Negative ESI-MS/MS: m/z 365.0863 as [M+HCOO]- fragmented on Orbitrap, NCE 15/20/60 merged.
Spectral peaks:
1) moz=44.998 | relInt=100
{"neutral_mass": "320.0885", "candidate_formulas": "C9H13FN6O6 (+0.1 ppm), C15H11F3N4O (-1.2 ppm), C10H17N4O6P (-1.5 ppm), C7H13ClF4N8 (-2.1 ppm), C12H12N6O5 (+3.7 ppm); 39 CHNOPSFCl formulas within 5 ppm", "formula": "C15H11F3N4O", "groups": "nitrile; pyridine; trifluoromethyl", "smiles": "N#Cc1ncccc1N1CC(Oc2ccnc(C(F)(F)F)c2)C1", "name": "3-(3-{[2-(trifluoromethyl)pyridin-4-yl]oxy}azetidin-1-yl)pyridine-2-carbonitrile"}
